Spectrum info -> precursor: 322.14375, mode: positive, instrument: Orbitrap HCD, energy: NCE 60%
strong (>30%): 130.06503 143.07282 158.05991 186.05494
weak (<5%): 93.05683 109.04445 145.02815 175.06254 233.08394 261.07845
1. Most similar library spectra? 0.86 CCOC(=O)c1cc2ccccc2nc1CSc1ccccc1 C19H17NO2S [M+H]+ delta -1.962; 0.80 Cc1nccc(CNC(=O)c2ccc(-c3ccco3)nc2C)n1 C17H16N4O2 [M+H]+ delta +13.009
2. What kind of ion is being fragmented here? [M+H]+
3. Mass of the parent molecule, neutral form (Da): 321.1365
4. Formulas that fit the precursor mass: C20H19NO3 (-0.1 ppm), C12H23N3O5S (+2.0 ppm), C17H20FNO4 (-3.6 ppm), C8H22F2N5O4P (-4.0 ppm), C9H22ClF2N5O3 (-4.5 ppm); 21 CHNOPSFCl formulas within 5 ppm
5. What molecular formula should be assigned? C20H19NO3
6. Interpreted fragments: 261.07845 C17H11NO2+, 186.05494 C11H8NO2+, 158.05991 C10H8NO+, 143.07282 C10H9N+, 130.06503 C9H8N+
7. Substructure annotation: ester; benzene ring; pyridine
8. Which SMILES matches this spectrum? CCOC(=O)c1cc2ccccc2nc1COc1ccccc1C
